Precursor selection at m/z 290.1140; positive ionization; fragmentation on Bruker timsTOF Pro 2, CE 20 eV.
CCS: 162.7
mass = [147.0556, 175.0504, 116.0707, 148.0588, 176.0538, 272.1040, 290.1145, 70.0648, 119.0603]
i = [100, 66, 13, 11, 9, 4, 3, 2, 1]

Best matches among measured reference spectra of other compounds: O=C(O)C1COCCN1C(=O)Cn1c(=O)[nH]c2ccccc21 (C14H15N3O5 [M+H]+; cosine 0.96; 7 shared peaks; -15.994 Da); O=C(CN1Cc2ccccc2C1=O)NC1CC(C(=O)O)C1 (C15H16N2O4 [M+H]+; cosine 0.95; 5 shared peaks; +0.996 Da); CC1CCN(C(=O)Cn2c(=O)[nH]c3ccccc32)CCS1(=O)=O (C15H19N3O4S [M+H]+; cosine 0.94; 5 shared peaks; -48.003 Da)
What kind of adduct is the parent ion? [M+H]+
From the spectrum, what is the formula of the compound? C14H15N3O4
Assign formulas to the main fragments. 175.0504 C9H7N2O2+, 147.0556 C8H7N2O+, 116.0707 C5H10NO2+
What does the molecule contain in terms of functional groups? carboxylic acid, amide, benzene ring, imidazole
Suggested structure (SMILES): O=C(O)CN(C(=O)Cn1c(=O)[nH]c2ccccc21)C1CC1
